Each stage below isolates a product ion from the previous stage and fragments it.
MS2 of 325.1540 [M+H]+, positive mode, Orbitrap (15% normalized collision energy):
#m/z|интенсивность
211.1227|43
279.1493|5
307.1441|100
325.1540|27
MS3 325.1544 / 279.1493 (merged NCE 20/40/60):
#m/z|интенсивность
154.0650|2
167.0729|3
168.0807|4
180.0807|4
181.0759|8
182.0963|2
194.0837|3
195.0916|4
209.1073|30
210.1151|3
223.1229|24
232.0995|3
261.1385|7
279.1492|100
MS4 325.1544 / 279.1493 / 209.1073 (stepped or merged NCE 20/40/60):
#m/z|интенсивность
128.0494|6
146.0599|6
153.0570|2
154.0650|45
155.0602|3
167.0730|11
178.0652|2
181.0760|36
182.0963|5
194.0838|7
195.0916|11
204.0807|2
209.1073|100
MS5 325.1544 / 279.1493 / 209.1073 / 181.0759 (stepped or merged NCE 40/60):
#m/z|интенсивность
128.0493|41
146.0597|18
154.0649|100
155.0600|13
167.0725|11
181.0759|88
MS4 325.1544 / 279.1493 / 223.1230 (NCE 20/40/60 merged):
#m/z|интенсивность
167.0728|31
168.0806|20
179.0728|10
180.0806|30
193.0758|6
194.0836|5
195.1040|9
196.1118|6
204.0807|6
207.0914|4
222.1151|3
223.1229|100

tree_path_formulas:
C19H21N2O3+, minus CH2O2 gives C18H19N2O+, minus C4H6O gives C14H13N2+, minus C2H4 gives C12H9N2+
C19H21N2O3+, minus CH2O2 gives C18H19N2O+, minus C3H4O gives C15H15N2+
Q: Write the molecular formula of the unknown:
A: C19H20N2O3
Q: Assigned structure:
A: CCn1c2ccccc2c2cc(NC(=O)CCCC(=O)O)ccc21
